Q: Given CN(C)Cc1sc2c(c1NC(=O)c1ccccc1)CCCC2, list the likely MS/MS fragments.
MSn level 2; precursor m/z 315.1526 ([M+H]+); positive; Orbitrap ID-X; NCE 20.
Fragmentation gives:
strong (above 30% of base peak): 270.095
medium (5-30%): 46.065 / 105.033
weak (below 5%): 192.048
